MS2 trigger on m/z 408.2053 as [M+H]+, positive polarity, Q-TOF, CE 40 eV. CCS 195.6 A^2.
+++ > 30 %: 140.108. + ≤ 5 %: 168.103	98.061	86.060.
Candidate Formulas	C13H32Cl2FN7O2 (+0.4 ppm), C18H33NO7S (+0.6 ppm), C21H30ClN3O3 (+1.1 ppm), C22H33NO2S2 (+6.8 ppm), C18H31ClF5NO (-8.4 ppm); 88 CHNOPSFCl formulas within 10 ppm
Formula	C21H30ClN3O3
Fragments	140.108 C8H14NO+, 86.060 C4H8NO+
Smiles	C1CN(CCOc2ccc(Cl)cc2)CCN1C(=O)C(C(C)C)N1CCCC1=O
Name	1-(1-{4-[2-(4-chlorophenoxy)ethyl]piperazin-1-yl}-3-methyl-1-oxobutan-2-yl)pyrrolidin-2-one
